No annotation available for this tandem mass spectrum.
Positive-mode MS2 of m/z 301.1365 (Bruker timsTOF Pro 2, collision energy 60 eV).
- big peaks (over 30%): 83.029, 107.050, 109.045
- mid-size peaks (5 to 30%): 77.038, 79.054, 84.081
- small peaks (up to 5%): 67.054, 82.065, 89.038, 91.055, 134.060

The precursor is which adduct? [M+H]+. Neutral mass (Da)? 300.1285. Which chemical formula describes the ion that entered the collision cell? C14H19F2N2O3+. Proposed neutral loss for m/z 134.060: C6H11F2NO2. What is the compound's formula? C14H18F2N2O3. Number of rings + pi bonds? 6. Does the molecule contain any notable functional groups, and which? alcohol, urea, benzene ring, piperidine. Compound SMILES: O=C(NCc1ccccc1OC(F)F)N1CCC(O)CC1. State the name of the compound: N-{[2-(difluoromethoxy)phenyl]methyl}-4-hydroxypiperidine-1-carboxamide.
